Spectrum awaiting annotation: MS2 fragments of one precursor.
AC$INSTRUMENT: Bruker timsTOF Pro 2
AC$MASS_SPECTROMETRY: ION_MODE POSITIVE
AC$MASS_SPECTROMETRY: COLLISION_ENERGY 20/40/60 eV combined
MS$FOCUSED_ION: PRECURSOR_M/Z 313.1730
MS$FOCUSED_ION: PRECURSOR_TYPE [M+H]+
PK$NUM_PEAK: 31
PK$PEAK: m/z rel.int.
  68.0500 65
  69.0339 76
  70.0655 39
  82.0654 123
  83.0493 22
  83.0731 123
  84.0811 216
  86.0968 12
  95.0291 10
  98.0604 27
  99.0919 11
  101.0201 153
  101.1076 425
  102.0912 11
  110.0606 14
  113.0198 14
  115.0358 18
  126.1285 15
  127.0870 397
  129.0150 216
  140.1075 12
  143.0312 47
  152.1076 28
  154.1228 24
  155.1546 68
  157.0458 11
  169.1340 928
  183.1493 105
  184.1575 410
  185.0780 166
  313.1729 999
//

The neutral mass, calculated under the [M+H]+ assumption, is 313.1730 - 1.0073 = 312.1657 Da.
Formula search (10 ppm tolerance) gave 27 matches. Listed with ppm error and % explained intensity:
C11H20N8O3 -0.4 ppm, 84%
C16H22F2N2O2 +2.5 ppm, 98%
C19H21FN2O +6.2 ppm, 83%
C15H24N2O5 -9.0 ppm, 83%
A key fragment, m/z 95.0291, matches C6H4F+ derived from C16H22F2N2O2 and has no counterpart in C11H20N8O3.
On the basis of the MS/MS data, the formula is C16H22F2N2O2 (+2.5 ppm; 6 rings and double bonds).
Interpreting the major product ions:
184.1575 C10H20N2O+, loss of C6H3F2O
169.1340 C9H17N2O+, loss of C7H6F2O
129.0150 C6H3F2O+, loss of C10H20N2O
127.0870 C6H11N2O+, loss of C10H12F2O
101.1076 C5H13N2+, loss of C11H10F2O2
Annotation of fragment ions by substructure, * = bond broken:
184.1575 *C(C(=O)N1CCC(CN)C1)C(C)C
129.0150 *Oc1ccc(F)cc1F
127.0870 *C(=O)N1CCC(CN)C1
101.1076 *N1CCC(CN)C1
Answer: C16H22F2N2O2, CC(C)C(Oc1ccc(F)cc1F)C(=O)N1CCC(CN)C1
